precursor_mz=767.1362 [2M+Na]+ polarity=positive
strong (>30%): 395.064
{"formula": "C16H12F4N2O4", "precursor_ion": "C32H24F8N4NaO8+", "instrument": "Bruker timsTOF Pro 2", "collision_energy": "40 eV", "ccs": "245.0"}
